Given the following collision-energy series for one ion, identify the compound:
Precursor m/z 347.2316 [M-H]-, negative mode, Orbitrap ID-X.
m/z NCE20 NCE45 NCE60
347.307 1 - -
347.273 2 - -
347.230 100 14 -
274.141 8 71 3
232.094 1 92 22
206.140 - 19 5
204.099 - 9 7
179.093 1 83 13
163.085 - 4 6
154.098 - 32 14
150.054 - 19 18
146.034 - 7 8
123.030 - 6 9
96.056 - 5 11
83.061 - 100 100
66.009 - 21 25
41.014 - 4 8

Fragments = 274.141 C12H16N7O-, 232.094 C9H10N7O-, 206.140 C10H16N5-, 154.098 C7H12N3O-, 96.056 C4H6N3-
Formula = C16H28N8O
Smiles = CCN(CC)C(=O)CN(C#N)c1nc(NC(C)C)nc(NC(C)C)n1
